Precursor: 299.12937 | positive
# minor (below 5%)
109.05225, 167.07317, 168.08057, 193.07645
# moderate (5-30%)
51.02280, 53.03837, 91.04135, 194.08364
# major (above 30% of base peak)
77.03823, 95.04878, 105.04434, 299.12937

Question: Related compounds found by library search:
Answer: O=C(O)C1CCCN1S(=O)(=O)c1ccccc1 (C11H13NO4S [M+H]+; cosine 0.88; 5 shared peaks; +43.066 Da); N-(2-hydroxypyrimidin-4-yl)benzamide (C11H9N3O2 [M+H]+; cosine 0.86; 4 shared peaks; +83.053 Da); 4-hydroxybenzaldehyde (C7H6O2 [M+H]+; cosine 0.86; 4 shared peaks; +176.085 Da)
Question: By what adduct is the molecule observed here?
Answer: [M]+
Question: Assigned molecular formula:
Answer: C19H15N4+
Question: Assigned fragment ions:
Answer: 77.03823 C6H5+
Question: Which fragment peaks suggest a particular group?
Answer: 77.03823 = phenyl
Question: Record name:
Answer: Triphenyltetrazolium
Question: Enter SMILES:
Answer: c1ccc(-c2nn(-c3ccccc3)[n+](-c3ccccc3)n2)cc1
Question: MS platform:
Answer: Orbitrap ID-X
Question: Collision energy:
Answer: merged NCE 20/30/60
